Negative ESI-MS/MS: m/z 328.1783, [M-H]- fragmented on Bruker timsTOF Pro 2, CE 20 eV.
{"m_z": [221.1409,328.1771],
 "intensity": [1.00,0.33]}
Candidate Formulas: C17H23N5O2 (+1.2 ppm), C13H28FNO7 (+1.8 ppm), C12H23F4N5O (+5.2 ppm), C13H29ClFN3O3 (-7.8 ppm); 27 CHNOPSFCl formulas within 10 ppm
Formula: C17H23N5O2
Smiles: COCc1n[nH]c(C2CN(C(=O)c3cc[nH]c3C)CC2C2CC2)n1
